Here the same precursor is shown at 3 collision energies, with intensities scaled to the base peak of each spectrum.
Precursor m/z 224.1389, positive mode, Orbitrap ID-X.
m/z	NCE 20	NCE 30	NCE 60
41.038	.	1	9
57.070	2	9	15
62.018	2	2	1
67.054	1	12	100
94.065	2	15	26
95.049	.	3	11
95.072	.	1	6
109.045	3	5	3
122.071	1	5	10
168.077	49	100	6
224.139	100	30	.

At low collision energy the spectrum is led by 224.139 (C11H18N3O2+); at high energy, 67.054 (C5H7+) takes over.
- Which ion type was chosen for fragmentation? [M+H]+
- Annotate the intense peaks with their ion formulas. 168.077 C7H10N3O2+; 122.071 C6H8N3+; 67.054 C5H7+; 57.070 C4H9+
- Based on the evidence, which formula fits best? C11H17N3O2
- Inferred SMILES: CC(C)Cn1nnc2c1CC(C(=O)O)CC2
